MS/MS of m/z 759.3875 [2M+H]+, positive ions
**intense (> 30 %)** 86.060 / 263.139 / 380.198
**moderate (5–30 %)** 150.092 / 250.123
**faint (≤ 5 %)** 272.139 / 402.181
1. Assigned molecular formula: C22H25N3O3
2. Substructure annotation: amide, alcohol, methoxy, secondary amine, benzene ring, indole, pyrrolidine
3. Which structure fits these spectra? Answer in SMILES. COc1ccc(C(CNC(=O)C2CC(O)CN2)c2c[nH]c3ccccc23)cc1
4. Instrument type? Bruker timsTOF Pro 2
5. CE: stepped 20/40/60 eV
6. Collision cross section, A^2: 275.5
